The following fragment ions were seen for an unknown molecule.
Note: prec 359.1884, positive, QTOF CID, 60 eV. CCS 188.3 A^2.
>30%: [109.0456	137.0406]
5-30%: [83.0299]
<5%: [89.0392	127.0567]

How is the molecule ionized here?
[M+H]+
The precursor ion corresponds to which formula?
C19H24FN4O2+
Key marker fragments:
109.0456 = fluorobenzyl
Give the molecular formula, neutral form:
C19H23FN4O2
Functional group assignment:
amide; methoxy; benzene ring; pyrrolidine; aryl fluoride
Putative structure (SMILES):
c1cc(F)c(C)cc1C(=O)N1CC(c2nc(COC)n[nH]2)C(C2CC2)C1
